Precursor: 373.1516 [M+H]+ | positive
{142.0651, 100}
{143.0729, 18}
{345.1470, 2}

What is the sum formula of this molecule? C19H16N8O. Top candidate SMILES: c1c(Cn2nnc3ncc(-c4cnn(CCO)c4)nc32)ccc2ncccc12. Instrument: Orbitrap ID-X. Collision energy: NCE 20%.
